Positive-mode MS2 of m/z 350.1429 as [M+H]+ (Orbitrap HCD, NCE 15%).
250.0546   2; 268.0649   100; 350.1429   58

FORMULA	C18H21ClFN3O
GROUPS	amide; benzene ring; pyrazole; aryl fluoride; aryl chloride
SMILES	Cc1cc(NC(=O)Cc2ccc(F)c(Cl)c2)n(C2CCCCC2)n1
